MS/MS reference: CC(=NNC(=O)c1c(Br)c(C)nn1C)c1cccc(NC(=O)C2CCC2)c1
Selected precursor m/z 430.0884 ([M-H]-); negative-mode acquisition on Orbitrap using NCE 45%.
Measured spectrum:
{172.9718, 100%} = C5H6BrN2-,
{131.9453, 75%},
{78.9188, 61%} = Br-,
{213.1032, 49%} = C13H13N2O-,
{41.9983, 47%} = CNO-,
{256.1089, 44%} = C14H14N3O2-,
{174.0671, 33%} = C9H8N3O-,
{228.0776, 18%} = C12H10N3O2-,
{185.0718, 8%} = C11H9N2O-,
{146.0614, 5%} = C9H8NO-,
{215.1190, 4%} = C13H15N2O-,
{172.0771, 4%} = C11H10NO-,
{200.1078, 4%} = C13H14NO-,
{118.0664, 3%} = C8H8N-,
{216.9613, 2%},
{430.0894, 2%} = C19H21BrN5O2-,
{199.0877, 2%} = C12H11N2O-
